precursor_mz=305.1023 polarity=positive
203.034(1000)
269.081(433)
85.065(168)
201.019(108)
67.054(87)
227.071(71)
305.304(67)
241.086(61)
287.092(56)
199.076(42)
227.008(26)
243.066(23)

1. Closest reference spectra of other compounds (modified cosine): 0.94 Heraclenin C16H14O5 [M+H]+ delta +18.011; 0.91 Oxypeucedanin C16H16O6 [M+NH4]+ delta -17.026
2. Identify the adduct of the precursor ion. [M+H]+
3. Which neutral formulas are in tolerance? C12H12F4N4O (+1.0 ppm), C16H16O6 (+1.1 ppm), C9H22ClFN4S2 (-2.7 ppm), C17H12N4O2 (-3.3 ppm); 28 CHNOPSFCl formulas within 5 ppm
4. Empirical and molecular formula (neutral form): C16H16O6
5. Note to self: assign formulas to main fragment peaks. 287.092 C16H15O5+; 269.081 C16H13O4+; 241.086 C15H13O3+; 227.071 C14H11O3+; 203.034 C11H7O4+; 201.019 C11H5O4+; 85.065 C5H9O+; 67.054 C5H7+
6. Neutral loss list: H2O (water) to 287.092, H4O2 (two waters) to 269.081
7. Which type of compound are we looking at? Phenylpropanoids and polyketides > Coumarins and derivatives > Furanocoumarins
8. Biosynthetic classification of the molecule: Shikimates and Phenylpropanoids / Coumarins / Furocoumarins
9. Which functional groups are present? alcohol; benzene ring; furan
10. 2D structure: CC(C)(O)C(O)COc1c2occc2cc2ccc(=O)oc12
11. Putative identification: Heraclenol
12. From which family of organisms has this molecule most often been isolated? Rutaceae
13. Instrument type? Orbitrap ID-X
14. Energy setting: 20% (normalized)
